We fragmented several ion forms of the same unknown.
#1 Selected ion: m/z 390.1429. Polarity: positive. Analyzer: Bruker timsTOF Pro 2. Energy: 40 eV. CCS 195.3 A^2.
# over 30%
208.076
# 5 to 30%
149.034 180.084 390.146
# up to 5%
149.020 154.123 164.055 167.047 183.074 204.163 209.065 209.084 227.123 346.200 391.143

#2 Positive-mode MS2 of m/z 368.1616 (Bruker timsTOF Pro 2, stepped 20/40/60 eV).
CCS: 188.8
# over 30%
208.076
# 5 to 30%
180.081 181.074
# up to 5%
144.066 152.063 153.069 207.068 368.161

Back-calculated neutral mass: 367.1537 from 390.1429 as [M+Na]+, 367.1543 from 368.1616 as [M+H]+.
FORMULA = C20H21N3O4
FRAGMENTS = from the [M+Na]+ precursor, 208.076 C14H10NO+, 183.074 C6H12N2NaO3+, 149.020 C6H6NaO3+
SMILES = COCC(=O)N(C)CC(=O)NC(c1cccnc1)c1cc2ccccc2o1
